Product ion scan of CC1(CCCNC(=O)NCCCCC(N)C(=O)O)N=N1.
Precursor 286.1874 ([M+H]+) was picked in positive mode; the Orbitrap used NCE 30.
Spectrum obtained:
41.0385 / 3
56.0492 / 2
69.0696 / 44
84.0805 / 100
86.0961 / 19
98.0598 / 3
100.0754 / 6
110.0598 / 2
112.0755 / 7
127.0864 / 33
128.0705 / 4
130.0861 / 11
173.0923 / 10
